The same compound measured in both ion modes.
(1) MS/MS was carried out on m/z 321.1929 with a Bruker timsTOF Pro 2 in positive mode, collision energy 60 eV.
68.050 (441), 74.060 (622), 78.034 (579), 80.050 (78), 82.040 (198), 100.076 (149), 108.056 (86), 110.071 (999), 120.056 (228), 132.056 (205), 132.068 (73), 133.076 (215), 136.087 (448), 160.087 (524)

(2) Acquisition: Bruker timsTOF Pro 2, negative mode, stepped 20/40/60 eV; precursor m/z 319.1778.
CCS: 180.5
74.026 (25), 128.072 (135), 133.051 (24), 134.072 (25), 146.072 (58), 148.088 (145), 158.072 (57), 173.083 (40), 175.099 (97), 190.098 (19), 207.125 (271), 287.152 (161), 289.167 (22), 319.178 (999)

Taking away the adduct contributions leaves 320.1856 from 321.1929 as [M+H]+; 320.1851 from 319.1778 as [M-H]-.
What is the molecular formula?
C16H24N4O3
What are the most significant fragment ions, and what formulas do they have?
from the [M-H]- precursor, 287.152 C15H19N4O2-; 207.125 C10H15N4O-; 175.099 C9H11N4-; 148.088 C8H10N3-; 128.072 C6H10NO2-
Annotated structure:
COC1CC(c2nc(C3CC3)n[nH]2)N(C(=O)COCC2CC2)C1
Compound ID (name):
1-[(2S,4R)-2-(3-cyclopropyl-1H-1,2,4-triazol-5-yl)-4-methoxypyrrolidin-1-yl]-2-(cyclopropylmethoxy)ethan-1-one
